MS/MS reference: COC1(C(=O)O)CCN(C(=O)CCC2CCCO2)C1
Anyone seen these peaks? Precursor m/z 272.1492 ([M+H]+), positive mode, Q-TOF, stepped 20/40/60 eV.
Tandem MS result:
[68.0497 / 36 <C4H6N+>, 70.0652 / 31 <C4H8N+>, 77.0388 / 40 <C6H5+>, 79.0544 / 196 <C6H7+>, 81.0700 / 278 <C6H9+>, 85.0286 / 248 <C4H5O2+>, 86.0602 / 109 <C4H8NO+>, 100.0760 / 418 <C5H10NO+>, 109.0651 / 74 <C7H9O+>, 114.0552 / 29 <C5H8NO2+>, 127.0759 / 999 <C7H11O2+>, 144.0659 / 22 <C6H10NO3+>, 146.0818 / 691 <C6H12NO3+>, 172.0609 / 23 <C7H10NO4+>, 254.1395 / 60 <C13H20NO4+>, 272.1499 / 951 <C13H22NO5+>]
Collision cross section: 161.2
